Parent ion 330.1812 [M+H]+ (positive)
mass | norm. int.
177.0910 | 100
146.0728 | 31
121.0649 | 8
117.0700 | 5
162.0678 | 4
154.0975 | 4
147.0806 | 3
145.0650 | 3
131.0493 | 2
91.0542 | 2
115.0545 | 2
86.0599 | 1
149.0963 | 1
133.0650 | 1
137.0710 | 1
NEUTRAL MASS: 329.1739
FORMULA: C18H23N3O3
FRAGMENTS: 177.0910 C11H13O2+; 162.0678 C10H10O2+; 154.0975 C7H12N3O+; 147.0806 C10H11O+; 146.0728 C10H10O+; 121.0649 C8H9O+; 117.0700 C9H9+
RDBE: 9
SMILES: COc1cc2c(cc1OC)C(NC(=O)CCCn1cccn1)CC2
INSTRUMENT: Orbitrap ID-X
COLLISION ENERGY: NCE 15/20/60 merged
